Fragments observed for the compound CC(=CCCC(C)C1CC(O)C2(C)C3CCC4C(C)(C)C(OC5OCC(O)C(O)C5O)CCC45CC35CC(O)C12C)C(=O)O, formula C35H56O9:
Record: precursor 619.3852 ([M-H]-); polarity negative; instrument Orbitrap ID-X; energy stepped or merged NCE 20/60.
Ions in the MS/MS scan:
m/z intensité attribution
59.013 100 C2H3O2-
101.024 30 C4H5O3-
619.383 26 C35H55O9-
71.013 21 C3H3O2-
85.029 19 C4H5O2-
86.001 13 C3H2O3-
83.013 10 C4H3O2-
131.035 9 C5H7O4-
